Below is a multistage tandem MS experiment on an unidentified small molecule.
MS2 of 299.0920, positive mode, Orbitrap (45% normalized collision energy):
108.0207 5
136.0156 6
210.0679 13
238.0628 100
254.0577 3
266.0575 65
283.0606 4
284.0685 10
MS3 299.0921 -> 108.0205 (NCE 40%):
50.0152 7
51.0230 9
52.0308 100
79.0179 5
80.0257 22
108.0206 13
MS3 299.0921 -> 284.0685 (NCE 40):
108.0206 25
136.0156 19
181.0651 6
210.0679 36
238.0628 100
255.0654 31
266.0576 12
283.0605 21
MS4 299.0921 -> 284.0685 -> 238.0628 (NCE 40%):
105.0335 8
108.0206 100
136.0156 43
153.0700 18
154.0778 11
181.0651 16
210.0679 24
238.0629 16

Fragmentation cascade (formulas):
C17H15O5+ -(CH3)-> C16H12O5+ -(CH2O2)-> C15H10O3+
{"adduct": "[M+H]+", "formula": "C17H14O5", "class": "Flavonoids / O-methylated flavonoids", "np_class": "Shikimates and Phenylpropanoids; Flavonoids", "smiles": "c1ccc(-c2cc(=O)c3c(O)c(OC)c(OC)cc3o2)cc1", "name": "Mosloflavone"}
